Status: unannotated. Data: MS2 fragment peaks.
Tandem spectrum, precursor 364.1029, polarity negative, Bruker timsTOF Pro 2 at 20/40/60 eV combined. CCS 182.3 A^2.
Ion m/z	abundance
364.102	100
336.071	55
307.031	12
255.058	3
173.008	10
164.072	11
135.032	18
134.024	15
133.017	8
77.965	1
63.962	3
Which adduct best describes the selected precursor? [M-H]-. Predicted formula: C18H20FNO4S. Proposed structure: CCOc1ccc2c(c1)C(NS(=O)(=O)Cc1ccc(F)cc1)CCO2. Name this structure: N-(6-ethoxy-3,4-dihydro-2H-1-benzopyran-4-yl)-1-(4-fluorophenyl)methanesulfonamide.
